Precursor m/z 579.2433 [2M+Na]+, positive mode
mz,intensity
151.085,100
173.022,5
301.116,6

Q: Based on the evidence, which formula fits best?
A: C14H18N2O4
Q: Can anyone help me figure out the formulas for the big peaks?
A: 301.116 C14H18N2NaO4+, 173.022 C8H6NaO3+, 151.085 C6H12N2NaO+
Q: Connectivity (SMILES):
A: c1c(OC)ccc(O)c1C(=O)N1CCCC1C(=O)NC
Q: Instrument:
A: Bruker timsTOF Pro 2
Q: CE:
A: 60 eV
Q: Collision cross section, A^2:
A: 228.1
